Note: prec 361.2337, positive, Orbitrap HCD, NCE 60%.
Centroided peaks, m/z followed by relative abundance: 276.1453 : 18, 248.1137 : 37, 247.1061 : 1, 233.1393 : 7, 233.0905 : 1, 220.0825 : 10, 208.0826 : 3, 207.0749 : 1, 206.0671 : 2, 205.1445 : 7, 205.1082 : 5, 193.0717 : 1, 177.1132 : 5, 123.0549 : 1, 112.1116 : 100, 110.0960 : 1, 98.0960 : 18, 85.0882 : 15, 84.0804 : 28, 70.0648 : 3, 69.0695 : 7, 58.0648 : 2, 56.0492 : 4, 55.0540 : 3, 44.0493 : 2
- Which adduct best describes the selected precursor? [M+H]+
- Molecular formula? C18H28N6O2
- Notes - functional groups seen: tertiary amine, piperidine, imidazole, pyrimidine
- Any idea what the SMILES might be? Cn1c(=O)[nH]c(=O)c2c1nc(N1CCCCC1)n2CCN1CCCCC1
